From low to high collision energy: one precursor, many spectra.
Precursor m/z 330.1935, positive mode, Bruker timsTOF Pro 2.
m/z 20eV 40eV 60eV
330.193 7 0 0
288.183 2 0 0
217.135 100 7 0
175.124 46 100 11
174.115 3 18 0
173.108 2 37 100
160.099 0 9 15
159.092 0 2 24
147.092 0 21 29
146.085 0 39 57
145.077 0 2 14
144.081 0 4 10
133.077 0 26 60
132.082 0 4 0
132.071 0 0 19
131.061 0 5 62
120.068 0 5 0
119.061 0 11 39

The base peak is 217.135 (C13H17N2O+) when the collision energy is low and 173.108 (C11H13N2+) when it is high.
Note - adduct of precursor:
[M+H]+
Note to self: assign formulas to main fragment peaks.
217.135 C13H17N2O+, 175.124 C11H15N2+, 174.115 C11H14N2+, 173.108 C11H13N2+, 160.099 C10H12N2+, 159.092 C10H11N2+, 147.092 C9H11N2+, 146.085 C9H10N2+
What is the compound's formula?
C17H23N5O2
Elucidated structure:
CC(=O)N1CC(C)CN(Cc2nc(N(C)C)no2)c2ccccc21
